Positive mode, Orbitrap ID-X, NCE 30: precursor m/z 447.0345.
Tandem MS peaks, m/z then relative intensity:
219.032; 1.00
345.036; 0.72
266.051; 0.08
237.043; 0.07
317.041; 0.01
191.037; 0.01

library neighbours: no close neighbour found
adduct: [M+H]+
neutral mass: 446.0274
candidate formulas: C19H15ClN4O3S2 (-0.4 ppm), C11H17Cl2FN8O2S2 (-1.1 ppm), C15H16FN4O5PS2 (-2.6 ppm), C12H12F2N2O14 (+3.5 ppm); 204 CHNOPSFCl formulas within 5 ppm
formula: C19H15ClN4O3S2
rdbe: 14
smiles: CS(=O)(=O)c1ccc2nc(NC(=O)c3cccc(Cn4cc(Cl)cn4)c3)sc2c1
name: 3-[(4-chloro-1H-pyrazol-1-yl)methyl]-N-[6-(methylsulfonyl)-1,3-benzothiazol-2-yl]benzamide
